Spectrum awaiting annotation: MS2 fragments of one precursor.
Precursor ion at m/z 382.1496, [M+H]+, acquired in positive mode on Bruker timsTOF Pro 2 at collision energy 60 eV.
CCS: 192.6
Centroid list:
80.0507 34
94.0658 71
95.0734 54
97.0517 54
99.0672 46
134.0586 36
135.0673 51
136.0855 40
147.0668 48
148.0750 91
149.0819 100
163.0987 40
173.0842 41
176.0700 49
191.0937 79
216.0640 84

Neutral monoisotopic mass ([M+H]+): 382.1496 - 1.0073 = 381.1423 Da
Elemental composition C17H18F3N5O2 (+2.8 ppm, RDBE 10), picked from 100 formulas within 10 ppm.
Formulas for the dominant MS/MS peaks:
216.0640 C10H9F3NO+, loss of C7H10N4O
176.0700 C10H10NO2+, loss of C7H9F3N4
149.0819 C7H9N4+, loss of C10H10F3NO2
148.0750 C9H10NO+, loss of C8H9F3N4O
147.0668 C7H7N4+, loss of C10H12F3NO2
136.0855 C7H10N3+, loss of C10H9F3N2O2
134.0586 C8H8NO+, loss of C9H11F3N4O
99.0672 C3H7N4+, loss of C14H12F3NO2
Fragment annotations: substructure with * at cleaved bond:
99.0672 *N(C)c1ncnn1*
Which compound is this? 4,5,7-trimethyl-N-[4-(2,2,2-trifluoroethoxy)phenyl]-4H,7H-[1,2,4]triazolo[1,5-a]pyrimidine-6-carboxamide, C17H18F3N5O2, SMILES CC1=C(C(=O)Nc2ccc(OCC(F)(F)F)cc2)C(C)n2ncnc2N1C.
